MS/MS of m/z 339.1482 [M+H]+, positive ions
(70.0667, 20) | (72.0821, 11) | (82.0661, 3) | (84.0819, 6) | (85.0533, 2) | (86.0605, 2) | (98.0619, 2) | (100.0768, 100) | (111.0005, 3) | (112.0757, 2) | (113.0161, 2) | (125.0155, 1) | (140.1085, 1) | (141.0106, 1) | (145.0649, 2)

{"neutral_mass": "338.1397", "formula": "C17H23ClN2O3", "fragments": "100.0768 C5H10NO+, 84.0819 C5H10N+, 72.0821 C4H10N+, 70.0667 C4H8N+", "smiles": "CN1CCOC(C(=O)N2CCC(Oc3ccccc3Cl)CC2)C1", "instrument": "Bruker timsTOF Pro 2", "collision_energy": "60 eV", "ccs": "179.7"}
